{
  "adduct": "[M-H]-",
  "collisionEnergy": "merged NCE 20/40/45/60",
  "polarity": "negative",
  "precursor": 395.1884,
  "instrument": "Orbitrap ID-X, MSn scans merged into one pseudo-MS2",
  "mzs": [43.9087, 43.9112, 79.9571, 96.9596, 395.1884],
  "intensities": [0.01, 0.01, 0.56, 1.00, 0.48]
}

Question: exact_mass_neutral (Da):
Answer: 396.1970
Question: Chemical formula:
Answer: C21H32O5S
Question: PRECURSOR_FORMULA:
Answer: C21H31O5S-
Question: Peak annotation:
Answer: 96.9596 HO4S-, 79.9571 O3S-
Question: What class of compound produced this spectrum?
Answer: Steroids and steroid derivatives / Sulfated steroids
Question: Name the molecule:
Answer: pregnenolone sulfate
Question: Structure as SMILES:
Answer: CC(=O)C1CCC2C3CC=C4CC(OS(=O)(=O)O)CCC4(C)C3CCC12C
Question: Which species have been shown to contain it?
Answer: Homo sapiens
